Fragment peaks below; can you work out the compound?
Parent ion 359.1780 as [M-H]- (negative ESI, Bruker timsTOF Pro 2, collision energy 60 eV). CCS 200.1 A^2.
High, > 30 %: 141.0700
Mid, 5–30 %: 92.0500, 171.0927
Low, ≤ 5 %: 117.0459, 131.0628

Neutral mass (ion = [M-H]-): 359.1780 + 1.0073 = 360.1853 Da.
Searched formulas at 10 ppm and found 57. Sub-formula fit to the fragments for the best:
C20H25FN2O3 +1.0 ppm, 100%
C16H24N8S +2.3 ppm, 100%
C23H24N2O2 +4.2 ppm, 100%
C18H22F2N6 -5.9 ppm, 100%
C18H25ClN6 +6.5 ppm, 100%
In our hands C23H24N2O2 and C16H24N8S covered the product ions equally; we went with C23H24N2O2 (+4.2 ppm, RDBE 13).
What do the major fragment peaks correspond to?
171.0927 C11H11N2-, loss of C12H12O2
141.0700 C11H9-, loss of C12H14N2O2
131.0628 C8H7N2-, loss of C15H16O2
92.0500 C6H6N-, loss of C17H17NO2
Annotation: CC1(Cc2cccc3ccccc23)CCCN1Cc1ncccc1C(=O)O, C23H24N2O2
